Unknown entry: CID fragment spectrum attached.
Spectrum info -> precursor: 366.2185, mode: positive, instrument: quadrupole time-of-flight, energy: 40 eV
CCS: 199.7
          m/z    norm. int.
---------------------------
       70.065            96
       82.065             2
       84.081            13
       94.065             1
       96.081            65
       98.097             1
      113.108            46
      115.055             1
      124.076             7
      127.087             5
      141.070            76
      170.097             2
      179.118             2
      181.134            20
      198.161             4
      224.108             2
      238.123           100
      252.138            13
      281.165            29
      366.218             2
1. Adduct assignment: [M+H]+
2. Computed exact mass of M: 365.2103
3. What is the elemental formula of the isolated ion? C22H28N3O2+
4. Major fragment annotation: 238.123 C16H16NO+; 141.070 C11H9+; 113.108 C6H13N2+; 96.081 C6H10N+; 70.065 C4H8N+
5. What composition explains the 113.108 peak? C6H13N2+
6. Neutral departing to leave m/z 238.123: C6H12N2O
7. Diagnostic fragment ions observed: 84.081 = tetrahydropyridinium (piperidine type)
8. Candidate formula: C22H27N3O2
9. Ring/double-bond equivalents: 11
10. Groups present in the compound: amide, tertiary amine, benzene ring, piperidine
11. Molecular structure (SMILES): O=C(Cc1ccc2ccccc2c1)NC1CCN(CC(=O)NC2CC2)CC1
12. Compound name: N-cyclopropyl-2-{4-[2-(naphthalen-2-yl)acetamido]piperidin-1-yl}acetamide
